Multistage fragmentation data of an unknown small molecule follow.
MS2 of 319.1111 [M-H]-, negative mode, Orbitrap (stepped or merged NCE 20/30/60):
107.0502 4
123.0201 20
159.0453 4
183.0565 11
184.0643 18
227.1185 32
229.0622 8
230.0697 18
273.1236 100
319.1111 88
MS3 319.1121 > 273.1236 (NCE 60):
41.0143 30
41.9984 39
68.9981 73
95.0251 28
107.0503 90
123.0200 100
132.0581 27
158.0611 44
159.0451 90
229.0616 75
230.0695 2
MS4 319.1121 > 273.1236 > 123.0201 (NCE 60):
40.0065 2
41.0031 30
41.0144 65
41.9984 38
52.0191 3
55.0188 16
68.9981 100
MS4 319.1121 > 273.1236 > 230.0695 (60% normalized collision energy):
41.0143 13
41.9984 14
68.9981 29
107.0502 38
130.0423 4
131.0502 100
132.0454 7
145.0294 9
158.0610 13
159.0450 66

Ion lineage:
C16H19N2O3S- -(CH2S)-> C15H17N2O3- -(C10H14O)-> C5H3N2O2-
C16H19N2O3S- -(CH2S)-> C15H17N2O3- -(C3H7)-> C12H10N2O3-
{"formula": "C16H20N2O3S", "smiles": "CCCOc1ccc(Cc2c(O)nc(SC)[nH]c2=O)cc1C"}
